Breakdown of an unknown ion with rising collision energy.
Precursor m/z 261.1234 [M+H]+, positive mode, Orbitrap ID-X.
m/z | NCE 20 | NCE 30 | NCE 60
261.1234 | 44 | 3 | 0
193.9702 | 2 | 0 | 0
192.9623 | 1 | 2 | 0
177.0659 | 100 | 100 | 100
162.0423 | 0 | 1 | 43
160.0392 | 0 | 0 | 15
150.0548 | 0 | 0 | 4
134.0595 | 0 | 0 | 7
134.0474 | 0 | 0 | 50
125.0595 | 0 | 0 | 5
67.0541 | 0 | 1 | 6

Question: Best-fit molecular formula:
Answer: C14H16N2O3
Question: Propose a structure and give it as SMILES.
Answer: COc1ccc2c(=O)n(CC3(O)CCC3)cnc2c1
